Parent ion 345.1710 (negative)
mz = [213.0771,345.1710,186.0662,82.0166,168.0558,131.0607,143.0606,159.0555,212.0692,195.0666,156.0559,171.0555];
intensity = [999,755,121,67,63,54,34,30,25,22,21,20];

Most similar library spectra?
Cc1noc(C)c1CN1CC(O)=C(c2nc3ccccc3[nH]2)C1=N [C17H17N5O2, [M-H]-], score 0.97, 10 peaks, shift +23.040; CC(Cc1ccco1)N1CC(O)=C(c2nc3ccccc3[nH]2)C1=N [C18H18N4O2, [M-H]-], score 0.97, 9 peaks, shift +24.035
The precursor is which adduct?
[M-H]-
Computed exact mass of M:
346.1794
Composition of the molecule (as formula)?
C21H22N4O
Predicted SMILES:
c1cccc2[nH]c(C3=C(O)CN(C(C)CCc4ccccc4)C3=N)nc12
Instrument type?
Orbitrap ID-X
Which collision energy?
stepped or merged NCE 20/45/60
